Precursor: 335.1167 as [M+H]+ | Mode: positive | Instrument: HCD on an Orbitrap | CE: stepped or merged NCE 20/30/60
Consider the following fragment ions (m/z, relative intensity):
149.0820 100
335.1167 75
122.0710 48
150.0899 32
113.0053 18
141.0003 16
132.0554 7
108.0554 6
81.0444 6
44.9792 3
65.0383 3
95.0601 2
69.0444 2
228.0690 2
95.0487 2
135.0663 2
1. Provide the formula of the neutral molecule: C15H18N4O3S
2. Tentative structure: CCOc1ccccc1S(=O)(=O)NCCn1ccn2nccc12
